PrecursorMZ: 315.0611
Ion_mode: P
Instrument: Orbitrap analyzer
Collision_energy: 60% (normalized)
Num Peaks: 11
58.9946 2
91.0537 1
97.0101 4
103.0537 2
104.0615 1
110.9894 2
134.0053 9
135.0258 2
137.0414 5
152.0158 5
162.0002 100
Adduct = [M+H]+
Neutral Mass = 314.0548
Precursor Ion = C16H15N2OS2+
Fragments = 162.0002 C8H4NOS+, 152.0158 C7H6NOS+, 137.0414 C8H9S+, 134.0053 C7H4NS+, 97.0101 C5H5S+
Formula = C16H14N2OS2
Rdbe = 11
Groups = amide, benzene ring, pyrrolidine, thiophene, thiazole
Smiles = O=C(c1ccc2ncsc2c1)N1CCC(c2ccsc2)C1
